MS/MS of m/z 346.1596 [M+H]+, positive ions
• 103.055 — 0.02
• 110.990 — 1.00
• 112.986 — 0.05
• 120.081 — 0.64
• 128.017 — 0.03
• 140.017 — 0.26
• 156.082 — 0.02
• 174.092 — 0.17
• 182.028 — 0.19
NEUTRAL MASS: 345.1511
FORMULA: C18H23N3O2S
FRAGMENTS: 140.017 C6H6NOS+; 120.081 C8H10N+; 110.990 C5H3OS+
RDBE: 9
SMILES: CN(C)C(CNC(=O)CCNC(=O)c1ccsc1)c1ccccc1
INSTRUMENT: Bruker timsTOF Pro 2
COLLISION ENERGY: 40 eV
CCS: 178.4
